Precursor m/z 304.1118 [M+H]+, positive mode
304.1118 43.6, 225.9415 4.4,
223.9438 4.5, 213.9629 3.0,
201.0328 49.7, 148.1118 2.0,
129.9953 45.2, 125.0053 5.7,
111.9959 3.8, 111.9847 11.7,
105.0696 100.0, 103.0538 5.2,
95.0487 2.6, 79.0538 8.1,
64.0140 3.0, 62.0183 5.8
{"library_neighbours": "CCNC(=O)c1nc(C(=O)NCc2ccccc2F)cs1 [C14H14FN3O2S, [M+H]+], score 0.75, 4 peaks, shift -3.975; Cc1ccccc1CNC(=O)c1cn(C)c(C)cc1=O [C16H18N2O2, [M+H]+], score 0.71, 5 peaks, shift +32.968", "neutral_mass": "303.1041", "formula": "C15H17N3O2S", "fragments": "111.9847 C4H2NOS+, 105.0696 C8H9+, 103.0538 C8H7+, 79.0538 C6H7+", "name": "N2-ETHYL-N4-(2-PHENYLETHYL)-1,3-THIAZOLE-2,4-DICARBOXAMIDE", "smiles": "CCNC(=O)c1nc(C(=O)NCCc2ccccc2)cs1", "instrument": "Orbitrap ID-X", "collision_energy": "NCE 20/30/60 merged"}
